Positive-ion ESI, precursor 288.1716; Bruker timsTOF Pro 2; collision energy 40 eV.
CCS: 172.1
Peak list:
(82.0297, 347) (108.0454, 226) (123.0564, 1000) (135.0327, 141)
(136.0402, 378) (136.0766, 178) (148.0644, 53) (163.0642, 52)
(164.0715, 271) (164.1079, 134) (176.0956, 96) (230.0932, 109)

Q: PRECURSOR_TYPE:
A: [M+H]+
Q: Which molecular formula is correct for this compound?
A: C16H21N3O2
Q: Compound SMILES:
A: CCOc1ccc(N(CC)C(=O)c2cn(C)nc2C)cc1
